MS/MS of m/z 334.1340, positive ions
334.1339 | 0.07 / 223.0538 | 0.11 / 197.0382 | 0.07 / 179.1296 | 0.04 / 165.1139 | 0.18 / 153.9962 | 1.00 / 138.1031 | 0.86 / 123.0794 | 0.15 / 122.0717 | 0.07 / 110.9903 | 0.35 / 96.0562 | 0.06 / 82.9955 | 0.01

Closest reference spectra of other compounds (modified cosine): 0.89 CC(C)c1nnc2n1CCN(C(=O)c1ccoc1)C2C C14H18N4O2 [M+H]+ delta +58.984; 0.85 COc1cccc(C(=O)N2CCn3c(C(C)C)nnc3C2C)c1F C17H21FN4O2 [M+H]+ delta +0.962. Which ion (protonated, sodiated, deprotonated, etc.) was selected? [M+H]+. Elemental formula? C15H19N5O2S. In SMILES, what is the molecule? CC(C)c1nnc2n1CCN(C(=O)c1ccc(C(N)=O)s1)C2C. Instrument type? Bruker timsTOF Pro 2. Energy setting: 40 eV. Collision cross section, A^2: 184.1.
